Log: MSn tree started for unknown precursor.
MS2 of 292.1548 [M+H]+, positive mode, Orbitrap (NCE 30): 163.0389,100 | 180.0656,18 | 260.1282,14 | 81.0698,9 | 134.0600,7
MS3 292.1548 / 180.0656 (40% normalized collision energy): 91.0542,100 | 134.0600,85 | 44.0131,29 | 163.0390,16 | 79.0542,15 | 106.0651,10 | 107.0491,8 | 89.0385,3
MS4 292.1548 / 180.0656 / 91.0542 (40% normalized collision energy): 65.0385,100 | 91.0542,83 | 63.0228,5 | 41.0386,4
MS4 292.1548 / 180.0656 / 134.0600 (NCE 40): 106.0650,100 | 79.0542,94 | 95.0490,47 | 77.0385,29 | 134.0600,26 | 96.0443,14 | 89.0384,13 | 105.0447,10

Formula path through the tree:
C16H22NO4+, minus C7H12O gives C9H10NO3+, minus C2H3NO3 gives C7H7+
C16H22NO4+, minus C7H12O gives C9H10NO3+, minus CH2O2 gives C8H8NO+
Q: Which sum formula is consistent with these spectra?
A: C16H21NO4
Q: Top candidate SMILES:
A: COC1CCCCC1NC(=O)c1cccc(CC(=O)O)c1
